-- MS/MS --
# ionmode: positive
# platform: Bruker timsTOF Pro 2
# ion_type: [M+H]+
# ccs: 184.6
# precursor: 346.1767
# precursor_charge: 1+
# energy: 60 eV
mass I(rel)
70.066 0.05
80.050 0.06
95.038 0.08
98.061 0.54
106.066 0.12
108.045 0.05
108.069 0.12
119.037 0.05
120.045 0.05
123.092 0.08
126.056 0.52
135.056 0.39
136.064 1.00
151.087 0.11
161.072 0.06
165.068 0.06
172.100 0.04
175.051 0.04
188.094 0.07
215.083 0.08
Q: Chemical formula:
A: C18H23N3O4
Q: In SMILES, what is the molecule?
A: CN1C(=O)C(C)(C)COc2ccc(NC(=O)CC3CCNC3=O)cc21
